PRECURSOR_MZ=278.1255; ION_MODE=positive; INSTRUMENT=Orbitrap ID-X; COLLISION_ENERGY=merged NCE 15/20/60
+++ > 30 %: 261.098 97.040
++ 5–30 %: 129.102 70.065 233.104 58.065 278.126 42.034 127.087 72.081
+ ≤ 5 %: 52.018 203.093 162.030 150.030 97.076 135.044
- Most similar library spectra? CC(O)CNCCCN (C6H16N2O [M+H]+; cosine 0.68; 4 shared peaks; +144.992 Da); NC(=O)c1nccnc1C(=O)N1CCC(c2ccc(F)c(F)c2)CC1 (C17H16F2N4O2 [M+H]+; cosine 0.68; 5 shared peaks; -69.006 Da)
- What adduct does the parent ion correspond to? [M+H]+
- Assigned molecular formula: C12H15N5O3
- What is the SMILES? CC1CN(C(=O)c2nccnc2C(N)=O)CC(=O)N1C
